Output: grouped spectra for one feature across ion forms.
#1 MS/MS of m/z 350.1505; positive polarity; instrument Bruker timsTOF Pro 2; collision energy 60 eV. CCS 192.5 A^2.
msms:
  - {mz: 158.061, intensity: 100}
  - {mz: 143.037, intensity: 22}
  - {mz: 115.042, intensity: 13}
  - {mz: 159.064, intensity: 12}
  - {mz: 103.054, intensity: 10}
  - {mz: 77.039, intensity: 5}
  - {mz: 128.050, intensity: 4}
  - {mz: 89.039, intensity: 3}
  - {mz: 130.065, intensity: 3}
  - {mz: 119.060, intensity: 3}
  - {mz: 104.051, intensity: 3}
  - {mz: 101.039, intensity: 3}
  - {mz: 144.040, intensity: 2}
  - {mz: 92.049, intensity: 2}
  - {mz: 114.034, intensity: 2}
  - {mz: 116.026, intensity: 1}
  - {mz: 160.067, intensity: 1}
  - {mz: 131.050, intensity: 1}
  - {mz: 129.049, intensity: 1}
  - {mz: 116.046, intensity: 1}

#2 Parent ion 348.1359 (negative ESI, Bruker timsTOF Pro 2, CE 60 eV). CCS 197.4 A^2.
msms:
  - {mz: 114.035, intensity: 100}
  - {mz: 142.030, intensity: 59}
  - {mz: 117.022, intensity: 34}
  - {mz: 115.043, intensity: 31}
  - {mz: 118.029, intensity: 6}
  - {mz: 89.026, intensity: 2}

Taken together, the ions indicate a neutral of 349.1432 from 350.1505 as [M+H]+; 349.1432 from 348.1359 as [M-H]-.
Anyone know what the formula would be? C20H19N3O3
What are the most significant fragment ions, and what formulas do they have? from the [M+H]+ precursor, 158.061 C10H8NO+; 143.037 C9H5NO+; 128.050 C9H6N+; 115.042 C8H5N+; 77.039 C6H5+
Inferred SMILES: CCNC(=O)c1cccc(NC(=O)c2ccc3cc(OC)ccc3n2)c1
